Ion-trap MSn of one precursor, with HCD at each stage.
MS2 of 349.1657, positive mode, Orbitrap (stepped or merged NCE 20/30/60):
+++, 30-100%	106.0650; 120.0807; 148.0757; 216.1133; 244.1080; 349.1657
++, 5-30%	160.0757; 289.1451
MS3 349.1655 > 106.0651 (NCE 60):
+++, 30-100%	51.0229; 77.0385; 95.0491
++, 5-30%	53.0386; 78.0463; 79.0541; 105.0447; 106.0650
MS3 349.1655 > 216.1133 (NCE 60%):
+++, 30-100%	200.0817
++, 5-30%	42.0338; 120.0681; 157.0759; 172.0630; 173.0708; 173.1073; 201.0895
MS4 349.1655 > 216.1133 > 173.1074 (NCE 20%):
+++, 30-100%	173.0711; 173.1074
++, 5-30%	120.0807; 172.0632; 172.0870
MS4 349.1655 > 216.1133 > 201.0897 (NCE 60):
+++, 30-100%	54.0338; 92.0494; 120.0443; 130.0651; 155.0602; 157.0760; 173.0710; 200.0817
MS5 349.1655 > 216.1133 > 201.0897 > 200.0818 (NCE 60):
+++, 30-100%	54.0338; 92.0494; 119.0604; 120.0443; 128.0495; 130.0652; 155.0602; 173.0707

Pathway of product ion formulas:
C20H21N4O2+ -(C13H13N3O2)-> C7H8N+
C20H21N4O2+ -(C8H7NO)-> C12H14N3O+ -(CHNO)-> C11H13N2+
C20H21N4O2+ -(C8H7NO)-> C12H14N3O+ -(CH3)-> C11H11N3O+ -(H)-> C11H10N3O+
{"adduct": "[M+H]+", "formula": "C20H20N4O2", "smiles": "CN(C)c1cccc(-c2nc(C3CC(=O)N(c4ccccc4)C3)no2)c1", "name": "4-{5-[3-(dimethylamino)phenyl]-1,2,4-oxadiazol-3-yl}-1-phenylpyrrolidin-2-one"}
